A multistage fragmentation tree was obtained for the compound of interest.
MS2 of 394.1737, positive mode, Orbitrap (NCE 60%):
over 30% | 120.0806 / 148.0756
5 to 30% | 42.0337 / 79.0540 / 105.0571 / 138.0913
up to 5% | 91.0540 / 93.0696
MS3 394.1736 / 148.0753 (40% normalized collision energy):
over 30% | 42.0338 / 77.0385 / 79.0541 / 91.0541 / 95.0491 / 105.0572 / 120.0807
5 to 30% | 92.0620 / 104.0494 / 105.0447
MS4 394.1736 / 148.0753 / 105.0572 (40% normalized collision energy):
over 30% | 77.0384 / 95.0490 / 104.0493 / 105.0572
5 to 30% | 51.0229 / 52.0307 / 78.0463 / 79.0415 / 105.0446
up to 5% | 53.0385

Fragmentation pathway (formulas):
C20H23F3N3O2+, minus C11H13F3N2O gives C9H10NO+, minus C2H3O gives C7H7N+
Note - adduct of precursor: [M+H]+. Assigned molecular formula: C20H22F3N3O2. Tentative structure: CN(C)c1cccc(C(=O)N2CCC(COc3cccc(C(F)(F)F)n3)C2)c1.
